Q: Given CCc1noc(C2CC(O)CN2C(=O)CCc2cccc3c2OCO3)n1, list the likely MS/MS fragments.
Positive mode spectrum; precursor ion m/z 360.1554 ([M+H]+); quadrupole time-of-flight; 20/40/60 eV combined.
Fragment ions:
Mass	Height	assignment
68.0506	16.1	C4H6N+
77.0395	9.2	C6H5+
79.0553	4.4	C6H7+
86.0611	100.0	C4H8NO+
91.0549	11.1	C7H7+
99.0559	2.7	C4H7N2O+
105.0342	3.9	C7H5O+
119.0499	6.8	C8H7O+
135.0447	97.7	C8H7O2+
149.0605	24.3	C9H9O2+
177.0554	7.4	C10H9O3+
184.1089	73.2	C8H14N3O2+
262.1084	3.1	C14H16NO4+
360.1558	34.5	C18H22N3O5+
CCS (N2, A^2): 175.4
